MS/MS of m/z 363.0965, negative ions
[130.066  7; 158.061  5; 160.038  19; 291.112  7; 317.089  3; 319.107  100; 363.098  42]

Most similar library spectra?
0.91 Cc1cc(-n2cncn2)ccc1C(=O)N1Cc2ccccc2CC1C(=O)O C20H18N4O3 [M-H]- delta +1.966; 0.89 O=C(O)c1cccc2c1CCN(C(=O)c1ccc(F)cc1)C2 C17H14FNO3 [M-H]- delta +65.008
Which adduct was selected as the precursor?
[M-H]-
Neutral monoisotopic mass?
364.1035
Molecular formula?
C18H15F3N2O3
Which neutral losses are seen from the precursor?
CO2 (carbon dioxide) to 319.107
What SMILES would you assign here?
Cc1nc(C(F)(F)F)ccc1C(=O)N1Cc2ccccc2CC1C(=O)O
Which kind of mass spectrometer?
Bruker timsTOF Pro 2
Collision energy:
20 eV
CCS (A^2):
183.5
